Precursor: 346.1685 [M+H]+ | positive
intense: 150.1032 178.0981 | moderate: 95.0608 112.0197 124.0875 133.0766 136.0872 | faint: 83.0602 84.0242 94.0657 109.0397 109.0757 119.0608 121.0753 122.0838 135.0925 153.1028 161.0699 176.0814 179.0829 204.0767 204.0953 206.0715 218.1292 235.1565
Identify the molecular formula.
C17H20FN5O2
The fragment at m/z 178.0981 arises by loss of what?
C8H9FN2O
Compound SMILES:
C1(=O)CCC(NC(=O)c2cc(F)c[nH]2)C(c2ccnn2C)N1C1CC1
Which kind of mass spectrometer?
Bruker timsTOF Pro 2
Which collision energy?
40 eV
CCS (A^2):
183.8
